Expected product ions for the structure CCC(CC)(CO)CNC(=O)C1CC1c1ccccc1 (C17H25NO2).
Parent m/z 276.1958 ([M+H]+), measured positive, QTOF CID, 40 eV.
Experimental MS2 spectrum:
MZ=91.0548|INT=95 <C7H7+>;MZ=114.1282|INT=39 <C7H16N+>;MZ=115.0547|INT=213 <C9H7+>;
MZ=117.0702|INT=498 <C9H9+>;MZ=127.0547|INT=999 <C10H7+>;MZ=132.1388|INT=30 <C7H18NO+>;
MZ=145.0652|INT=228 <C10H9O+>
